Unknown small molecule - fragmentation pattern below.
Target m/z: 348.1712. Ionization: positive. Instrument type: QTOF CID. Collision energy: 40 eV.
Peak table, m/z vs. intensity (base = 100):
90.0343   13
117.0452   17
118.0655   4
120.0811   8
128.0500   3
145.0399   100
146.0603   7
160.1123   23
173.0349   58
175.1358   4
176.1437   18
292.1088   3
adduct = [M+H]+
neutral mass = 347.1634
formula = C21H21N3O2
rdbe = 13
groups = amide, benzene ring
smiles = CC(C)(C)c1ccc2c(c1)CCN2C(=O)c1n[nH]c(=O)c2ccccc12
